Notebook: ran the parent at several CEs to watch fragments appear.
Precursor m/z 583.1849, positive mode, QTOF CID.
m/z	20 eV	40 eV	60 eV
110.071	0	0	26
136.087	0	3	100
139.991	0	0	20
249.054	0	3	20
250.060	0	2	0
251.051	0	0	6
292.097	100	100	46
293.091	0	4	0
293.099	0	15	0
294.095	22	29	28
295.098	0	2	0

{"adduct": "[2M+H]+", "fragments": "249.054 C11H10ClN4O+, 139.991 C6H3ClNO+, 136.087 C7H10N3+, 110.071 C5H8N3+", "formula": "C13H14ClN5O", "smiles": "CC(NC(=O)c1ccncc1Cl)c1nnc2n1CCC2", "name": "3-chloro-N-(1-{5H,6H,7H-pyrrolo[2,1-c][1,2,4]triazol-3-yl}ethyl)pyridine-4-carboxamide"}
